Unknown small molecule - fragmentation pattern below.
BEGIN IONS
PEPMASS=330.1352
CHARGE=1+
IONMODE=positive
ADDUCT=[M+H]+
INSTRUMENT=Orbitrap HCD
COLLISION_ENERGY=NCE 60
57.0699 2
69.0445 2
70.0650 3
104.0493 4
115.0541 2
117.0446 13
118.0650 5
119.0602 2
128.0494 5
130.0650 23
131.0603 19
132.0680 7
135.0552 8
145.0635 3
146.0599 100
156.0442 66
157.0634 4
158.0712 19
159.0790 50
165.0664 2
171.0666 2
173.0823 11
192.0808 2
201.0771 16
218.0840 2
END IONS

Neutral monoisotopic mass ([M+H]+): 330.1352 - 1.0073 = 329.1279 Da
Mass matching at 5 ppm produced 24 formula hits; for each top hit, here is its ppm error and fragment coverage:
C19H15N5O +0.8 ppm, 99%
C16H16FN5O2 -2.7 ppm, 99%
C8H18ClF2N9O -3.5 ppm, 81%
C17H20N3O2P -4.2 ppm, 92%
C18H20ClN3O -4.8 ppm, 92%
Tied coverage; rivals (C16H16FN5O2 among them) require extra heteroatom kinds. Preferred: C19H15N5O, +0.8 ppm, RDBE 15.
Main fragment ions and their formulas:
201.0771 C10H9N4O+, loss of C9H7N
173.0823 C9H9N4+, loss of C10H7NO
159.0790 C9H9N3+, loss of C10H7N2O
158.0712 C9H8N3+, loss of C10H8N2O
156.0442 C10H6NO+, loss of C9H10N4
135.0552 C7H7N2O+, loss of C12H9N3
130.0650 C9H8N+, loss of C10H8N4O
128.0494 C9H6N+, loss of C10H10N4O
117.0446 C7H5N2+, loss of C12H11N3O
Q: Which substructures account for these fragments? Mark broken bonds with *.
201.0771 *C(=O)NCc1ccnc(-n2ccnc2)c1
173.0823 *NCc1ccnc(-n2ccnc2)c1
159.0790 *Cc1ccnc(-n2ccnc2)c1
158.0712 *Cc1ccnc(-n2ccnc2)c1
In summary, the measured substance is O=C(NCc1ccnc(-n2ccnc2)c1)c1cncc2ccccc12, of composition C19H15N5O.
